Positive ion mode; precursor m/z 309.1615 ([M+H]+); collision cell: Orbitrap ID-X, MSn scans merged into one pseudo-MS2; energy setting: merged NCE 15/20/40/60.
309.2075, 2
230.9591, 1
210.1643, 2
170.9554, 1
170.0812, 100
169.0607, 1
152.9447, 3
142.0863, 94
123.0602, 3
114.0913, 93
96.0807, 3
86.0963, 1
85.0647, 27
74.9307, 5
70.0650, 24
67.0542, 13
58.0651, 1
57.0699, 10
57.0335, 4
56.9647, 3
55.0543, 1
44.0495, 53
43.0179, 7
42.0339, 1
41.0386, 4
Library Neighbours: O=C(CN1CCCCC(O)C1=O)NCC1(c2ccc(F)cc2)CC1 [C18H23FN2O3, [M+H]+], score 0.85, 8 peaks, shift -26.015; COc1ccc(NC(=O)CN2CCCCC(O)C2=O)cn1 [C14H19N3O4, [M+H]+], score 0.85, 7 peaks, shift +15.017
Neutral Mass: 308.1536
Formula: C16H21FN2O3
Precursor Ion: C16H22FN2O3+
Fragments: 170.0812 C8H12NO3+, 142.0863 C7H12NO2+, 114.0913 C6H12NO+, 85.0647 C5H9O+, 70.0650 C4H8N+, 67.0542 C5H7+, 57.0699 C4H9+, 44.0495 C2H6N+
Smiles: Cc1ccc(CNC(=O)CN2CCCCC(O)C2=O)cc1F
